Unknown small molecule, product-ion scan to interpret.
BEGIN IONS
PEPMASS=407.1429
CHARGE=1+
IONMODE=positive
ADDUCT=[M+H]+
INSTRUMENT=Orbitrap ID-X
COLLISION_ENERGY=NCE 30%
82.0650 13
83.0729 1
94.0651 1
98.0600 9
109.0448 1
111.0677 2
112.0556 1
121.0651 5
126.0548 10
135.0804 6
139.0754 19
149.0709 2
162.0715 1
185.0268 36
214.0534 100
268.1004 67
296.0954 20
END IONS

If [M+H]+ is correct, the neutral compound is 407.1429 - 1.0073 = 406.1356 Da.
89 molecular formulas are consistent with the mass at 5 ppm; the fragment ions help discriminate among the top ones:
C15H24ClFN6O2S +0.5 ppm, 100%
C12H19FN8O7 -1.1 ppm, 100%
C20H23FN2O4S -1.6 ppm, 100%
C18H17F3N6O2 -2.2 ppm, 100%
C13H20F2N8O3S +2.2 ppm, 100%
Both C20H23FN2O4S and C12H19FN8O7 account for the product ions equally. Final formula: C20H23FN2O4S (-1.6 ppm, RDBE 10).
My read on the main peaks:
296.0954 C14H18NO4S+, loss of C6H6FN
268.1004 C13H18NO3S+, loss of C7H6FNO
214.0534 C9H12NO3S+, loss of C11H12FNO
185.0268 C8H9O3S+, loss of C12H15FN2O
82.0650 C5H8N+, loss of C15H16FNO4S
The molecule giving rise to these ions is c1c(OCC)cccc1S(=O)(=O)N1CCC(C(=O)Nc2ccc(F)cc2)CC1 (C20H23FN2O4S).
